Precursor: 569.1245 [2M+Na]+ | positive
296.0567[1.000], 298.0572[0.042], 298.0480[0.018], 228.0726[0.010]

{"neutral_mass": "273.0671", "formula": "C11H15NO5S", "precursor_ion": "C22H30N2NaO10S2+", "instrument": "Bruker timsTOF Pro 2", "collision_energy": "40 eV", "ccs": "210.4"}
